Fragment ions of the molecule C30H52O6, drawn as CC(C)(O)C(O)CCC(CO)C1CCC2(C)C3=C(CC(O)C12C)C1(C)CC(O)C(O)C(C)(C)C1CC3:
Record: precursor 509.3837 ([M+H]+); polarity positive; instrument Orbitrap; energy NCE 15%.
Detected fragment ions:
m/z 109.1012[63]|129.0910[204]|143.1068[169]|167.1433[83]|277.2166[52]|283.2063[45]|285.2219[172]|329.2479[35]|407.3314[52]|419.3314[145]|425.3420[100]|437.3418[253]|443.3525[163]|455.3522[999]|461.3628[134]|473.3626[274]
